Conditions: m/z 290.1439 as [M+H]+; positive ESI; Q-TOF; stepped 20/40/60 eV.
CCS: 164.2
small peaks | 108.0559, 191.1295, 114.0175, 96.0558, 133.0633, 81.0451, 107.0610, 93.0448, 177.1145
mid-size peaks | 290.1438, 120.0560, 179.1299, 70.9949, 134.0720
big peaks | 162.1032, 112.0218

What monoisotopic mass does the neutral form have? 289.1361
Formula, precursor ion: C14H20N5S+
Formula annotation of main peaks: 162.1032 C9H12N3+; 120.0560 C6H6N3+; 112.0218 C5H6NS+
Fragment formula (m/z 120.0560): C6H6N3+
Assigned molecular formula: C14H19N5S
Propose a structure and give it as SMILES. C1CCN(c2cccnn2)C1CNCc1cnc(C)s1
Compound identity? [(2-methyl-1,3-thiazol-5-yl)methyl]({[1-(pyridazin-3-yl)pyrrolidin-2-yl]methyl})amine
